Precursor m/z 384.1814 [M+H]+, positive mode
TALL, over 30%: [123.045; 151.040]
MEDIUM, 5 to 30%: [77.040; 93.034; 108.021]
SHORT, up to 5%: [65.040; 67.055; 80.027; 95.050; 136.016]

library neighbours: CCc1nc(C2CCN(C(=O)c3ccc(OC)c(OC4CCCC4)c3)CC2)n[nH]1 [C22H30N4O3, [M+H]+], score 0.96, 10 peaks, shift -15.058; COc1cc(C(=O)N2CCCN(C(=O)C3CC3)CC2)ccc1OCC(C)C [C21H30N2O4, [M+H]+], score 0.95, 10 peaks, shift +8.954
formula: C22H25NO5
smiles: COc1cc(C(=O)NC2(C(=O)O)Cc3ccccc3C2)ccc1OCC(C)C
name: 2-[3-methoxy-4-(2-methylpropoxy)benzamido]-2,3-dihydro-1H-indene-2-carboxylic acid
instrument: Bruker timsTOF Pro 2
collision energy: 60 eV
ccs: 293.8
